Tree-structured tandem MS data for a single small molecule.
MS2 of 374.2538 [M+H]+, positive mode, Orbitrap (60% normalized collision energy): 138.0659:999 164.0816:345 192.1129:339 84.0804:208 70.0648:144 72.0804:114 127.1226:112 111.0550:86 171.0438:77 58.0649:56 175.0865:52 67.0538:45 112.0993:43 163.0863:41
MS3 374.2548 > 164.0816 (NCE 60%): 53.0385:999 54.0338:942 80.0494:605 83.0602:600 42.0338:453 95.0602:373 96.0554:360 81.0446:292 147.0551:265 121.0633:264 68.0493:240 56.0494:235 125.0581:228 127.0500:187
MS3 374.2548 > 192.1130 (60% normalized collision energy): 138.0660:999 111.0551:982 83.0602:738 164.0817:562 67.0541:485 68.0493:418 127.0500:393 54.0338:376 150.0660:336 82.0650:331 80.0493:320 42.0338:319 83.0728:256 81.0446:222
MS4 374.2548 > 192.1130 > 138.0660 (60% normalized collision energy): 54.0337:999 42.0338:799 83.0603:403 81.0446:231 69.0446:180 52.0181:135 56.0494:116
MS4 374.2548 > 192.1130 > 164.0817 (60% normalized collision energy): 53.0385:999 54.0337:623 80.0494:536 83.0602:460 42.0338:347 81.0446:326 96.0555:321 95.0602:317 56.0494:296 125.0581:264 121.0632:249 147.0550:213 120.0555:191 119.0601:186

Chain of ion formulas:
C20H32N5O2+ -(C12H22N2O)-> C8H10N3O+
C20H32N5O2+ -(C10H18N2O)-> C10H14N3O+ -(C4H6)-> C6H8N3O+
C20H32N5O2+ -(C10H18N2O)-> C10H14N3O+ -(C2H4)-> C8H10N3O+
formula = C20H31N5O2
name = 3-(4-{[4-(4-ethylpiperazin-1-yl)but-2-yn-1-yl]oxy}piperidin-1-yl)-1-methyl-1,2-dihydropyrazin-2-one
smiles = CCN1CCN(CC#CCOC2CCN(c3nccn(C)c3=O)CC2)CC1
